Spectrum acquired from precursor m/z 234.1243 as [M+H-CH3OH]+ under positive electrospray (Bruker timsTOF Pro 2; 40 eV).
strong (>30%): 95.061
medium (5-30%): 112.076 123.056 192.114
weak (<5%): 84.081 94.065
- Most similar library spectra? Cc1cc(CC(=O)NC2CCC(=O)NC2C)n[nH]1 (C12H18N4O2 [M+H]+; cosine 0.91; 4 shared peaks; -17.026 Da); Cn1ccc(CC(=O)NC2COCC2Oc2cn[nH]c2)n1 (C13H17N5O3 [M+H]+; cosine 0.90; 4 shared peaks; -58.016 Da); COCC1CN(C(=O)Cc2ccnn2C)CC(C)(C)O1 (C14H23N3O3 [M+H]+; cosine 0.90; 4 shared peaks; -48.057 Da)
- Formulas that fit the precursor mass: C10H20FN3O4 (-2.1 ppm), C13H19N3O3 (+2.3 ppm), C11H24NO4P (-4.0 ppm), C13H19F4N (-8.0 ppm); 10 CHNOPSFCl formulas within 10 ppm
- State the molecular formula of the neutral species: C13H19N3O3
- Marker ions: 84.081 = tetrahydropyridinium (piperidine type)
- Which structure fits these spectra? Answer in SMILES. COC(C(=O)N1CCC2CC2(O)C1)c1cnn(C)c1
